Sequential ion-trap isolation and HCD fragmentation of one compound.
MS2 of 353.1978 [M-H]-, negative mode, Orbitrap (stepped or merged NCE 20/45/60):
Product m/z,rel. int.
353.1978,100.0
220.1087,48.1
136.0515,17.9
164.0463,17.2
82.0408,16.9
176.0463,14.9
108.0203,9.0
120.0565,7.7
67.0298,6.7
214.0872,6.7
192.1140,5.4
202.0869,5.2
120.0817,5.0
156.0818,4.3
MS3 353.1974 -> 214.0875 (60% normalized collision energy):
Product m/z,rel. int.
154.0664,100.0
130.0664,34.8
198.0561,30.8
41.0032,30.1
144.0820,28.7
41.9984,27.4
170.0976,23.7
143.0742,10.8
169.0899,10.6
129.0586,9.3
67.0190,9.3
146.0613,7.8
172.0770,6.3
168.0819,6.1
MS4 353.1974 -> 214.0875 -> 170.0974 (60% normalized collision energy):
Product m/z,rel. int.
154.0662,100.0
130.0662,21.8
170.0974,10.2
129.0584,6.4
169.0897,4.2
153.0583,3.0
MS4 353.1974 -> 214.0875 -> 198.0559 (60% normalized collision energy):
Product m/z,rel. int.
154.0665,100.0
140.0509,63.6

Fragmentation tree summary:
C20H25N4O2- -(C7H13N3)-> C13H12NO2- -(CO2)-> C12H12N-
C20H25N4O2- -(C7H13N3)-> C13H12NO2- -(CH4)-> C12H8NO2-
Molecular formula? C20H26N4O2
Elucidated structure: Cc1cccc(N2CC(C(=O)Nc3ccnn3C(C)(C)C)CC2=O)c1C
